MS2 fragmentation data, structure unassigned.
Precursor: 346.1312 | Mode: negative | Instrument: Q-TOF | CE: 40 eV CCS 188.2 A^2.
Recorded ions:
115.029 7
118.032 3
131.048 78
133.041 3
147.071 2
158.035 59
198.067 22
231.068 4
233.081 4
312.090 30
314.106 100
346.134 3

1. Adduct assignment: [M-H]-
2. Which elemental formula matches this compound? C19H17N5O2
3. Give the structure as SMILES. COc1ccccc1-c1nn(C)cc1C(=O)Nc1cccc2cn[nH]c12
